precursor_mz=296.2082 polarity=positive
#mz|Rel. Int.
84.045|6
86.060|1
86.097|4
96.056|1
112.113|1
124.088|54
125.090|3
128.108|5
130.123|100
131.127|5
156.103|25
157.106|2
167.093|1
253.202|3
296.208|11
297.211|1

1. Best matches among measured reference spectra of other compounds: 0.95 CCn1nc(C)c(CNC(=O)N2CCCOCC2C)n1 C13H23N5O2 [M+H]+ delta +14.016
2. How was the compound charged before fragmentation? [M+H]+
3. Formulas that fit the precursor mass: C14H25N5O2 (+0.3 ppm), C11H26FN5O3 (-3.5 ppm), C13H29NO6 (+4.9 ppm), C12H30N3O3P (-5.3 ppm), C14H30FNO2S (+9.5 ppm); 8 CHNOPSFCl formulas within 10 ppm
4. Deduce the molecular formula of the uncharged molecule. C14H25N5O2
5. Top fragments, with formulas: 156.103 C8H14NO2+; 130.123 C7H16NO+; 128.108 C7H14NO+; 124.088 C6H10N3+; 86.097 C5H12N+; 84.045 C4H6NO+
6. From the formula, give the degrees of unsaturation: 5
7. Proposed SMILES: CCC1CN(C(=O)NCc2nn(CC)nc2C)CCCO1
8. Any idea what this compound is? 2-ethyl-N-[(2-ethyl-5-methyl-2H-1,2,3-triazol-4-yl)methyl]-1,4-oxazepane-4-carboxamide
9. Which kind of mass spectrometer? Bruker timsTOF Pro 2
10. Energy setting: 20 eV
11. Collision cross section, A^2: 173.3
